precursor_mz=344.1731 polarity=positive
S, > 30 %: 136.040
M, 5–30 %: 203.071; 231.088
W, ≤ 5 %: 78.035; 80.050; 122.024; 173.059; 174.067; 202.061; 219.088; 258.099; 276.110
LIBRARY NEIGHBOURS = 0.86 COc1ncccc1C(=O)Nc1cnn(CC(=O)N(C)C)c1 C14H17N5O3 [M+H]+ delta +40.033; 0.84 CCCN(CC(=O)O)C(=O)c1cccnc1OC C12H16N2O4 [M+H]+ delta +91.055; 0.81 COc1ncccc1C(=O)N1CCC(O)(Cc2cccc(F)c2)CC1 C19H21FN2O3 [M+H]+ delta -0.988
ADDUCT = [M+H]+
FORMULA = C17H21N5O3
SMILES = COc1ncccc1C(=O)Nc1cnn(CC(=O)NC2CCCC2)c1
INSTRUMENT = Bruker timsTOF Pro 2
COLLISION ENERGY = 40 eV
